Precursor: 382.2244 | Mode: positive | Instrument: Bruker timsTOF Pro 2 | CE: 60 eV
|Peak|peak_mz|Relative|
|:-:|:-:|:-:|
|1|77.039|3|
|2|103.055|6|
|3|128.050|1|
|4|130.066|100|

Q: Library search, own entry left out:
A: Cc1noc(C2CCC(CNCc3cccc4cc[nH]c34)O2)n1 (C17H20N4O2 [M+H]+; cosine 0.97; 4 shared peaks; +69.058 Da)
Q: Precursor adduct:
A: [M+H]+
Q: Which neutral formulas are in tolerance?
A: C21H27N5O2 (+1.7 ppm), C15H29F2N5O4 (-4.3 ppm), C14H32N5O5P (+7.9 ppm); 35 CHNOPSFCl formulas within 10 ppm
Q: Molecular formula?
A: C21H27N5O2
Q: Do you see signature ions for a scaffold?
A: 77.039 = phenyl
Q: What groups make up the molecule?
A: lactam, methoxy, secondary amine, benzene ring, indole, pyrazole
Q: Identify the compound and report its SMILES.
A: COCCN1C(=O)CC(CNCc2cccc3[nH]ccc23)C1c1cnn(C)c1
